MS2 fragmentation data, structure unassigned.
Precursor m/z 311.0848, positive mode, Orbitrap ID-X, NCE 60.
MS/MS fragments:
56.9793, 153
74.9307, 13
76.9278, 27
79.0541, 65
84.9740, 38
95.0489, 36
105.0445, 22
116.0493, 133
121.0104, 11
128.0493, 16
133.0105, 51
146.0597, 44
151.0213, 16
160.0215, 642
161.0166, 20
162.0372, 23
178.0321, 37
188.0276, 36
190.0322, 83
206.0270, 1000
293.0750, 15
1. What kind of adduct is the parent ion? [M+H-H2O]+
2. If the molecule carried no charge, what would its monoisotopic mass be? 328.0882
3. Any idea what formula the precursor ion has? C17H15N2O2S+
4. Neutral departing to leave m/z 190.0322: C7H7NO
5. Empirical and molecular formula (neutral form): C17H16N2O3S
6. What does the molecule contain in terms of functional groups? amide, alcohol, benzene ring, furan, thiazole
7. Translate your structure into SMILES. CC(O)(CNC(=O)c1csc(-c2ccccc2)n1)c1ccco1
